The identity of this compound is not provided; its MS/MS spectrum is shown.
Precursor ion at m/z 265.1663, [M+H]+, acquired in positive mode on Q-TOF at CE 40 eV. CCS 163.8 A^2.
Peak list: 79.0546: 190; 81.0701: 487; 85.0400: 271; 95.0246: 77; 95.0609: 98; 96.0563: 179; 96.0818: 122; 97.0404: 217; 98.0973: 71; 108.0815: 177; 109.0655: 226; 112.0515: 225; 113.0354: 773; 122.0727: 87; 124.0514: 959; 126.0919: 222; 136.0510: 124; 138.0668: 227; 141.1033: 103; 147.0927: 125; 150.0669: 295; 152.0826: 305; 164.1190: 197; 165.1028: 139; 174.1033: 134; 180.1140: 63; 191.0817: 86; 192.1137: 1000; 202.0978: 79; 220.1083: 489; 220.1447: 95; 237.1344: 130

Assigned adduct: [M+H]+. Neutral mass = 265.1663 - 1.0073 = 264.1590 Da.
For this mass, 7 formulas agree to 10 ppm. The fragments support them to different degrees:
C13H20N4O2 +1.5 ppm, 99%
C10H21FN4O3 -2.8 ppm, 23%
C8H21ClN8 +4.7 ppm, 50%
C11H25N2O3P -4.8 ppm, 23%
Second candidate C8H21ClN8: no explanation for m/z 109.0655. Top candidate C13H20N4O2: C7H9O+.
Fragment-based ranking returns C13H20N4O2; error = +1.5 ppm, RDBE = 6.
With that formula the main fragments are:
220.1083 C11H14N3O2+, loss of C2H7N
192.1137 C10H14N3O+, loss of C3H7NO
152.0826 C7H10N3O+, loss of C6H11NO
150.0669 C7H8N3O+, loss of C6H13NO
138.0668 C6H8N3O+, loss of C7H13NO
124.0514 C5H6N3O+, loss of C8H15NO
109.0655 C7H9O+, loss of C6H12N4O
85.0400 C3H5N2O+, loss of C10H16N2O
81.0701 C6H9+, loss of C7H12N4O2
Verdict: 1-(6-ethoxypyrazin-2-yl)-6-methylpiperidine-3-carboxamide, formula C13H20N4O2, SMILES CCOc1cncc(N2CC(C(N)=O)CCC2C)n1.
